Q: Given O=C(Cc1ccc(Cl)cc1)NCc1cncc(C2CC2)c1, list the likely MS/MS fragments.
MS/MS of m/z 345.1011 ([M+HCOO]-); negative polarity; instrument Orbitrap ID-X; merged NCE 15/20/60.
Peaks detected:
44.9977 999
125.0159 110 (C7H6Cl-)
146.0605 27 (C9H8NO-)
299.0954 296 (C17H16ClN2O-)
